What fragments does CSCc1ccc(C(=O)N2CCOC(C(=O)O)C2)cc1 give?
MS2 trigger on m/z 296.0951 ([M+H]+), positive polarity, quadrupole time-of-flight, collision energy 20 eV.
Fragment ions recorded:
mass_to_charge <- c(118.0420, 165.0374, 248.0921, 250.0914, 296.0948)
rel_int <- c(0.04, 1.00, 0.06, 0.03, 0.07)
